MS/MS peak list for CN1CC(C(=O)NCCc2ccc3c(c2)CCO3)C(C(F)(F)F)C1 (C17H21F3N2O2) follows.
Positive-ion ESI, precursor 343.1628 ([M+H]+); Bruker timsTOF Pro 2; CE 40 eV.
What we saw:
147.0810 999 C10H11O+
152.0688 803 C6H9F3N+
180.0638 291 C7H9F3NO+
137.0216 83 C5H4F3O+
343.1641 76 C17H22F3N2O2+
119.0862 69
91.0551 64
132.0595 44
107.0499 32
112.0563 29
